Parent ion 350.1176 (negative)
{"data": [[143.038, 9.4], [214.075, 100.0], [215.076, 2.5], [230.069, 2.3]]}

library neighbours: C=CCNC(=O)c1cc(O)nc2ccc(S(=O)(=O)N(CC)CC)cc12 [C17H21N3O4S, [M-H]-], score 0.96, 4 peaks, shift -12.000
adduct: [M-H]-
neutral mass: 351.1253
formula: C16H21N3O4S
fragments: 214.075 C12H10N2O2-
groups: amide; sulfonamide; benzene ring; pyridine
smiles: c1cc(S(=O)(=O)N(CC)CC)cc2c(C(=O)NCC)cc(O)nc12
instrument: Bruker timsTOF Pro 2
collision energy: 40 eV
ccs: 192.0
